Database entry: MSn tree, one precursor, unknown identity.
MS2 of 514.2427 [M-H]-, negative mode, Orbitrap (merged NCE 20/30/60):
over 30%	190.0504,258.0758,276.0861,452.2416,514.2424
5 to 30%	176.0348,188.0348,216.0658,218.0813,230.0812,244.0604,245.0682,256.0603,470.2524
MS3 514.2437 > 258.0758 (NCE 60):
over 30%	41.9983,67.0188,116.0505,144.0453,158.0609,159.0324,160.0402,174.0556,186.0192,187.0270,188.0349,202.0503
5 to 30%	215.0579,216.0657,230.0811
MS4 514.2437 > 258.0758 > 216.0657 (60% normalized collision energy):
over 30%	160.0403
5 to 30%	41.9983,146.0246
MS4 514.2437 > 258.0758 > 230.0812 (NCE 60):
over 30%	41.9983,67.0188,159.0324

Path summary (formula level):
C28H36NO8- -(C14H24O4)-> C14H12NO4- -(C2H2O)-> C12H10NO3-
C28H36NO8- -(C14H24O4)-> C14H12NO4- -(CO)-> C13H12NO3-
{"formula": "C28H37NO8", "smiles": "C(C)(C)=CCCC(C)=CCCC1(C)Oc2c(c(O)cc3c2CN(C(CCC(=O)O)C(=O)O)C3=O)CC1O"}
